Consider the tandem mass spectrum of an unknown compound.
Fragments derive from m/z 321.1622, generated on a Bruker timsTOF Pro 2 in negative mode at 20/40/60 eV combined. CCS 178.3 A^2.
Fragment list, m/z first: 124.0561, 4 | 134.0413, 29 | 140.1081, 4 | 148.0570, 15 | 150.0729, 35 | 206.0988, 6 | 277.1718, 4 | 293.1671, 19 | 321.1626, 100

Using [M-H]-, the arithmetic 321.1622 + 1.0073 gives 322.1695 Da for M.
Neutral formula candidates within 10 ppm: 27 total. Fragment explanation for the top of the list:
C17H23FN2O3 +0.6 ppm, 100%
C12H26N4O4S +6.2 ppm, 100%
C17H26N2O2S -6.3 ppm, 76%
C15H20F2N6 -7.1 ppm, 72%
C13H19FN8O +9.0 ppm, 81%
Coverage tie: C17H23FN2O3 and C12H26N4O4S. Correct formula C17H23FN2O3, mass error +0.6 ppm, RDBE 7.
Sub-formulas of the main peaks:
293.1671 C16H22FN2O2-, loss of carbon monoxide (CO)
206.0988 C12H13FNO-, loss of C5H9NO2
150.0729 C9H9FN-, loss of C8H13NO3
148.0570 C9H7FN-, loss of C8H15NO3
134.0413 C8H5FN-, loss of C9H17NO3
Output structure CCCN(CC(=O)O)C1CCCN(c2ccc(F)cc2C)C1=O, formula C17H23FN2O3.
Stereochemistry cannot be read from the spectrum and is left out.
